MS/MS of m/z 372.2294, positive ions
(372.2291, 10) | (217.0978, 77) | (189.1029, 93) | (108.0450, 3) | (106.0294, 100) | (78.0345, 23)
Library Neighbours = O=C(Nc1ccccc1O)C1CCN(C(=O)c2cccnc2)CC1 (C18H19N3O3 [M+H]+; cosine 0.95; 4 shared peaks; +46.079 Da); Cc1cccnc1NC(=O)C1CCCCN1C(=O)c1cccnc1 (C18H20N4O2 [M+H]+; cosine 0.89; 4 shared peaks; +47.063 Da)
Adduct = [M+H]+
Candidate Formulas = C16H32F3N3OS (+0.8 ppm), C19H34NO4P (-1.1 ppm), C12H31FN7O3P (+3.0 ppm), C21H29N3O3 (+3.3 ppm), C13H28F3N7O2 (-9.5 ppm); 42 CHNOPSFCl formulas within 10 ppm
Formula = C21H29N3O3
Fragments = 217.0978 C12H13N2O2+; 189.1029 C11H13N2O+; 108.0450 C6H6NO+; 106.0294 C6H4NO+; 78.0345 C5H4N+
Rdbe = 9
Groups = amide; pyridine; piperidine; pyrrolidine
Smiles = CCOC1CC2(CCN(C(=O)C3CCCCN3C(=O)c3cccnc3)C2)C1
Instrument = Bruker timsTOF Pro 2
Collision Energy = 20/40/60 eV combined
Ccs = 200.1
